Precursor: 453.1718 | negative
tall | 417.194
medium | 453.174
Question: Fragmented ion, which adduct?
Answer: [M+Cl]-
Question: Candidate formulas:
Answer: C21H27FN4O4 (+1.8 ppm), C19H32F2N4S2 (-3.0 ppm), C18H31ClF4N2O2 (+3.3 ppm), C13H31FN6O6S (+3.4 ppm); 59 CHNOPSFCl formulas within 5 ppm
Question: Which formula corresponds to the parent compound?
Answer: C21H27FN4O4
Question: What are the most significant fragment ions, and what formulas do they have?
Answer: 417.194 C21H26FN4O4-
Question: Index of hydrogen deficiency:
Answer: 10
Question: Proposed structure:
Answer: O=C(CN1CCC2(CC1)NC(=O)N(Cc1ccc(F)cc1)C2=O)NCC1CCCO1
Question: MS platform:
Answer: Orbitrap ID-X
Question: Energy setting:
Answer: NCE 20%
